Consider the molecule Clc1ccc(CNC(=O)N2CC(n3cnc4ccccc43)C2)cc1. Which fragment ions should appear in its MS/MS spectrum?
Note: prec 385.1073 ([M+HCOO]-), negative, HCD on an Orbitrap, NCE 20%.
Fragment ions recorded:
44.9976;91,117.0453;37,135.9951;2,138.0111;2,166.0059;8,339.1017;100
